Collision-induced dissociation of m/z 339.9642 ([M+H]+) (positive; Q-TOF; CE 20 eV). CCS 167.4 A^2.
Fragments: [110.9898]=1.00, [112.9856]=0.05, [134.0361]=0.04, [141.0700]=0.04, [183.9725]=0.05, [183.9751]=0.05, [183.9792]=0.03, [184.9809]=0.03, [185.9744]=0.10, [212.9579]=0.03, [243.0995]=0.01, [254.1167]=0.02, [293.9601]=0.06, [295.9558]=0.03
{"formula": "C13H10BrNO3S", "smiles": "C(NC(=O)c1ccsc1)(C(=O)O)c1ccc(Br)cc1"}
